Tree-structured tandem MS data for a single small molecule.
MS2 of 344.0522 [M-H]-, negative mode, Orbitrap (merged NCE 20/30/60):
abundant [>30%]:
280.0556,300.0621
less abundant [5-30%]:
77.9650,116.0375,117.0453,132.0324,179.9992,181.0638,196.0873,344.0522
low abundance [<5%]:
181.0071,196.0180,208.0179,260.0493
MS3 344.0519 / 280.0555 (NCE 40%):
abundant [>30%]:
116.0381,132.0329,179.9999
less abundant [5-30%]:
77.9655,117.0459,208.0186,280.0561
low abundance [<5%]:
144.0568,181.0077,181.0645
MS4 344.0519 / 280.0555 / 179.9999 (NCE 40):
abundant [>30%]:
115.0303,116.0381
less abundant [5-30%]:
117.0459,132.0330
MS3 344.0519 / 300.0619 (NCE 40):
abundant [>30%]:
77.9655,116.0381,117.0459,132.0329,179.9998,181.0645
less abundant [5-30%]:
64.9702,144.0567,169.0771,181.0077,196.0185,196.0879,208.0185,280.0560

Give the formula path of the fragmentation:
C13H12F2N3O4S-, minus CHFO2 gives C12H11FN3O2S-, minus C5H7FN gives C7H4N2O2S-
C13H12F2N3O4S-, minus CO2 gives C12H12F2N3O2S-
{"formula": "C13H13F2N3O4S", "smiles": "O=C(O)C1CN(S(=O)(=O)c2c[nH]c3ncccc23)CCC1(F)F"}
